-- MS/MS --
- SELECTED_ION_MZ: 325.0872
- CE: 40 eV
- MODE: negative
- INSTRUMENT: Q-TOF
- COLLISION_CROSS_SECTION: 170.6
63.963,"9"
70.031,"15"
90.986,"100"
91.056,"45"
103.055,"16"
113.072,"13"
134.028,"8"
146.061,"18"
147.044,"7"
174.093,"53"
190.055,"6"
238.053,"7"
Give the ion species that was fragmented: [M-H]-
Proposed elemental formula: C14H18N2O5S
Compound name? 4-{2-[(2-methyl-1,1-dioxo-1lambda6,2-thiazolidin-5-yl)formamido]ethyl}benzoic acid
Elucidated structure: CN1CCC(C(=O)NCCc2ccc(C(=O)O)cc2)S1(=O)=O
